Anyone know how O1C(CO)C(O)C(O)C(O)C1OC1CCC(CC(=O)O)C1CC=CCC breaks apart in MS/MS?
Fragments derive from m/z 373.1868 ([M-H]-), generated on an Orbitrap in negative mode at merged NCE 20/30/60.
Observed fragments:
major [30-100%]: 59.0135 [C2H3O2-], 71.0135 [C3H3O2-], 89.0241 [C3H5O3-], 101.0241 [C4H5O3-], 373.1848 [C18H29O8-]
moderate [5-30%]: 113.0241 [C5H5O3-], 119.0347 [C4H7O4-], 193.1228 [C12H17O2-]
